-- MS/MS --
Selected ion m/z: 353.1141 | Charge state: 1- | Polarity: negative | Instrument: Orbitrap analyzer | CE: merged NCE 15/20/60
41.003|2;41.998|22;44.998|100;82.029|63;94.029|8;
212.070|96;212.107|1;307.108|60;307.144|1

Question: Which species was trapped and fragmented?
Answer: [M+HCOO]-
Question: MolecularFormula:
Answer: C18H16N2O3
Question: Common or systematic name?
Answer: N-((5-methylisoxazol-4-yl)methyl)-4-phenoxybenzamide
Question: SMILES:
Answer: Cc1oncc1CNC(=O)c1ccc(Oc2ccccc2)cc1
